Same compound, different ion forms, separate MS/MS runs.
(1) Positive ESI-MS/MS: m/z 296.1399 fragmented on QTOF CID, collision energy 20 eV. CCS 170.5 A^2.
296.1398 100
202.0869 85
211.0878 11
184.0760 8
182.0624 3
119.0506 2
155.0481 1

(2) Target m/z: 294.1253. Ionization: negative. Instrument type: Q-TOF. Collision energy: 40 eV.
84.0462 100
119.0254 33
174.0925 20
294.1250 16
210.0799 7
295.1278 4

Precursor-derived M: 295.1326 from 296.1399 as [M+H]+, 295.1326 from 294.1253 as [M-H]-.
Suggest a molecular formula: C17H17N3O2
Peak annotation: from the [M-H]- precursor, 210.0799 C13H10N2O-, 174.0925 C11H12NO-, 119.0254 C6H3N2O-, 84.0462 C4H6NO-
SMILES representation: O=C(Nc1cccnc1)c1cccc(CN2CCCC2=O)c1
